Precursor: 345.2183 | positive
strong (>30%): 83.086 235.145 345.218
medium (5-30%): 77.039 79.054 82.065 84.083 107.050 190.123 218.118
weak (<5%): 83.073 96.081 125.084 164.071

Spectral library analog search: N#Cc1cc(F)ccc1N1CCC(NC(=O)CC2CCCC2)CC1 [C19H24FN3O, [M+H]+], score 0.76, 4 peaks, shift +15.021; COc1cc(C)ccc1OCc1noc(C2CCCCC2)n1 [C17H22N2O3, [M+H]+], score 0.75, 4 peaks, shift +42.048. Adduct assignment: [M+H]+. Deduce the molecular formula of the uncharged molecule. C20H28N2O3. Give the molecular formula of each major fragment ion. 235.145 C13H19N2O2+, 218.118 C13H16NO2+, 190.123 C12H16NO+, 107.050 C7H7O+, 83.086 C6H11+, 82.065 C5H8N+, 79.054 C6H7+, 77.039 C6H5+. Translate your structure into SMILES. O=C(NC1CCN(C(=O)COc2ccccc2)CC1)C1CCCCC1. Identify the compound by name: N-[1-(2-phenoxyacetyl)piperidin-4-yl]cyclohexanecarboxamide. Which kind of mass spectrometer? Bruker timsTOF Pro 2. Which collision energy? stepped 20/40/60 eV. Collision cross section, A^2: 187.0.
